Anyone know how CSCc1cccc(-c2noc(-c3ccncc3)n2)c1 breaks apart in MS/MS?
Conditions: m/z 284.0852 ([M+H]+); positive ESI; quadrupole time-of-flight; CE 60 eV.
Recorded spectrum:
S (over 30%):
79.042 [C5H5N+]
M (5 to 30%):
78.035 [C5H4N+]	131.061 [C8H7N2+]	104.050	77.039 [C6H5+]
W (up to 5%):
106.029	89.039 [C7H5+]	78.047 [C6H6+]
